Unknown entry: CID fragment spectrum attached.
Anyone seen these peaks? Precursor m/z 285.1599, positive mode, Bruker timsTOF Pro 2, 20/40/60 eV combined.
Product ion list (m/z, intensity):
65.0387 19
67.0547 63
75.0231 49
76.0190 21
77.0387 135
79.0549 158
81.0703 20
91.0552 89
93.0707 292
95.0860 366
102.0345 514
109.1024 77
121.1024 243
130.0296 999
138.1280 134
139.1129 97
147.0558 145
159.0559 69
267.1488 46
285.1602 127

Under [M+H]+, neutral M equals 285.1599 - 1.0073 = 284.1526 Da.
10 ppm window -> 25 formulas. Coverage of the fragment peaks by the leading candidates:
C17H20N2O2 +0.5 ppm, 100%
C12H21ClN6 +3.5 ppm, 78%
C10H17FN8O +5.9 ppm, 70%
C13H16N8 +10.0 ppm, 99%
Tied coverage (C17H20N2O2 / C13H16N8). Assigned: C17H20N2O2 | +0.5 ppm | RDBE 9
Annotated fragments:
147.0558 C8H7N2O+, loss of C9H14O
130.0296 C8H4NO+, loss of C9H17NO
121.1024 C9H13+, loss of C8H8N2O2
102.0345 C7H4N+, loss of C10H17NO2
95.0860 C7H11+, loss of C10H10N2O2
93.0707 C7H9+, loss of C10H12N2O2
79.0549 C6H7+, loss of C11H14N2O2
Each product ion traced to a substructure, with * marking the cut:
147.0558 *NC(=O)c1cccc(C#N)c1
130.0296 *C(=O)c1cccc(C#N)c1
102.0345 *c1cccc(C#N)c1
79.0549 *c1cccc(*)c1
The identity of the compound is N#Cc1cccc(C(=O)NCC2CCOC3(CCC3)C2)c1, formula C17H20N2O2.
